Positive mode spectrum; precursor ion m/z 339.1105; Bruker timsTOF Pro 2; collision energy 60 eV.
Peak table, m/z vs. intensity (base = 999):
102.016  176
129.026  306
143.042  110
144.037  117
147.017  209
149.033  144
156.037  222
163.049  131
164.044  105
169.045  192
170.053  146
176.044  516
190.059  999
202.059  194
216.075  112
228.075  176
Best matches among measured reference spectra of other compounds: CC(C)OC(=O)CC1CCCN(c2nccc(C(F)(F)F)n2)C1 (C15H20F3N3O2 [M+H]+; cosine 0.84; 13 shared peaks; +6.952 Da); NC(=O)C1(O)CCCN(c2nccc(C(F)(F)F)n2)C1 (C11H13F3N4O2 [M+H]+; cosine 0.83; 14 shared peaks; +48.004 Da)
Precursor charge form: [M+H]+
Exact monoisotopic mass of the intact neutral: 338.1024
What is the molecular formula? C12H17F3N4O2S
MS2 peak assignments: 190.059 C7H7F3N3+, 176.044 C6H5F3N3+, 129.026 C5H3F2N2+
Structure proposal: CS(=O)(=O)NCC1CCCN(c2nccc(C(F)(F)F)n2)C1
